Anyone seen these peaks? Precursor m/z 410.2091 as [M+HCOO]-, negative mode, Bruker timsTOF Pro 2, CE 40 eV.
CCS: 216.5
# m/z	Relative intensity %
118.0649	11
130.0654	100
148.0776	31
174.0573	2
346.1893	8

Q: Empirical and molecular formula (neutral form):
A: C22H27N3O2
Q: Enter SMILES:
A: CC(NC(=O)NC1c2ccccc2CC1O)c1cccc(N2CCCC2)c1
